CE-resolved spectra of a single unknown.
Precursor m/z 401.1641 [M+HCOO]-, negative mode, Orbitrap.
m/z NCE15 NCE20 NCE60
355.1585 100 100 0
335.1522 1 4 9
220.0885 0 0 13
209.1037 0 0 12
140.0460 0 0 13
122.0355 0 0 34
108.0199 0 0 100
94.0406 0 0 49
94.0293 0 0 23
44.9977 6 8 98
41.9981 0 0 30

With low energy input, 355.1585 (C16H21F2N4O3-) is the prominent product ion; with high energy input, 108.0199 (C4H2N3O-) is.
Annotated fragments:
355.1585 C16H21F2N4O3-, 209.1037 C9H13N4O2-, 122.0355 C5H4N3O-, 108.0199 C4H2N3O-, 94.0406 C4H4N3-, 94.0293 C5H4NO-, 41.9981 CNO-
Composition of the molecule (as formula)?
C16H22F2N4O3
Q: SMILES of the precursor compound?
O=C(Nc1ccn(CC(=O)N2CCOCC2)n1)C1CCC(F)(F)CC1
Assigned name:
4,4-difluoro-N-{1-[2-(morpholin-4-yl)-2-oxoethyl]-1H-pyrazol-3-yl}cyclohexane-1-carboxamide
